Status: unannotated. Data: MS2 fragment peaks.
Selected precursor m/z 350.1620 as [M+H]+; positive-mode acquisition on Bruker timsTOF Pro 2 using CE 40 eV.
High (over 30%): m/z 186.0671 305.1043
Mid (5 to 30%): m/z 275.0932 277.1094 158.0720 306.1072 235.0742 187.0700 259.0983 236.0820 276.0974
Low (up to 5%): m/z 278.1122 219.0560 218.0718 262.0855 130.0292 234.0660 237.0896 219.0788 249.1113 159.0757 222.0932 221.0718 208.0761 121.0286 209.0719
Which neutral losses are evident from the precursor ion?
C2H7N (dimethylamine or ethylamine) to 305.1043
What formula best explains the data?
C19H19N5O2
In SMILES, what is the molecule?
c1(C(=O)N(C)C)cccc(NC(=O)c2cccc(-c3n[nH]c(C)n3)c2)c1
Compound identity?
N-[3-(dimethylcarbamoyl)phenyl]-3-(5-methyl-1H-1,2,4-triazol-3-yl)benzamide
